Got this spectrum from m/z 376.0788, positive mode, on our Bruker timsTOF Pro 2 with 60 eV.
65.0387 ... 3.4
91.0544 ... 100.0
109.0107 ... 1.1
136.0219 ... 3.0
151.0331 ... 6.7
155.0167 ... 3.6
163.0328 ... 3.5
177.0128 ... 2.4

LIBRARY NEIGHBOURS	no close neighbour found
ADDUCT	[M+H]+
NEUTRAL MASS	375.0711
FORMULA	C17H17N3O3S2
FRAGMENTS	163.0328 C8H7N2S+; 155.0167 C7H7O2S+; 151.0331 C7H7N2S+; 91.0544 C7H7+
GROUPS	amide; sulfonamide; benzene ring; thiazole
SMILES	Cc1ccc(S(=O)(=O)N(C)CC(=O)Nc2nc3ccccc3s2)cc1
